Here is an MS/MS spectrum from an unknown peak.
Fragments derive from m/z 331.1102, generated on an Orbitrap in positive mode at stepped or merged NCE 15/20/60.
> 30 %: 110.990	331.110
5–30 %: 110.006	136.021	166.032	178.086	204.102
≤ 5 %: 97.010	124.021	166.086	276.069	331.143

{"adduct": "[M+H]+", "neutral_mass": "330.1038", "precursor_ion": "C17H19N2O3S+", "fragments": "204.102 C12H14NO2+; 178.086 C10H12NO2+; 166.032 C8H8NOS+; 110.990 C5H3OS+; 110.006 C5H4NS+", "formula": "C17H18N2O3S", "rdbe": "10", "groups": "amide; pyridine; thiophene", "smiles": "Cc1cc(OC2CN(C(=O)c3ccsc3)C2)cc(=O)n1C1CC1"}
